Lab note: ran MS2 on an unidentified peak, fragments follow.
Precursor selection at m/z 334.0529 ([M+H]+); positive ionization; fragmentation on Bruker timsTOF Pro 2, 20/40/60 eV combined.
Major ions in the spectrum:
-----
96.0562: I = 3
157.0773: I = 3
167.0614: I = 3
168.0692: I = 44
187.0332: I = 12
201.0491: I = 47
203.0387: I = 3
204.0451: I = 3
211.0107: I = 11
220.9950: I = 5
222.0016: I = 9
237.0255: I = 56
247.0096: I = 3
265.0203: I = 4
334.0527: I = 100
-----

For [M+H]+ the neutral molecule weighs 334.0529 - 1.0073 = 333.0456.
Candidates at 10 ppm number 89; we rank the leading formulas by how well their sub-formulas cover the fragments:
C9H9F2N7O3S +0.2 ppm, 100%
C14H12ClN5OS +1.5 ppm, 100%
C13H12N5O2PS +2.1 ppm, 100%
C12H11N7OS2 -3.1 ppm, 100%
C12H8FN7O2S +3.6 ppm, 100%
Coverage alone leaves C14H12ClN5OS and C12H11N7OS2 tied. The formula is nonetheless C14H12ClN5OS (+1.5 ppm, RDBE 11).
Working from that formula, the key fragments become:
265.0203 C12H10ClN2OS+, loss of C2H3N3
237.0255 C11H10ClN2S+, loss of C3H3N3O
220.9950 C10H6ClN2S+, loss of C4H7N3O
211.0107 C9H8ClN2S+, loss of C5H5N3O
201.0491 C11H9N2S+, loss of C3H4ClN3O
187.0332 C10H7N2S+, loss of C4H6ClN3O
With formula C14H12ClN5OS, the structure that explains the spectrum is CC(C(=O)Nc1cccnc1-c1ccc(Cl)s1)n1cncn1.
